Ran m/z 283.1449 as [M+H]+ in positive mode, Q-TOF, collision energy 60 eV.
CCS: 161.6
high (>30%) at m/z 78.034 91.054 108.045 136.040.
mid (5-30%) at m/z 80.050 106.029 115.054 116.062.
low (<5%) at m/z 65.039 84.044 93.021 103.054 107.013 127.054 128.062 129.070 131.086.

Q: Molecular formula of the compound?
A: C17H18N2O2
Q: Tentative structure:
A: Cn1cccc(C(=O)NCC2CC2c2ccccc2)c1=O
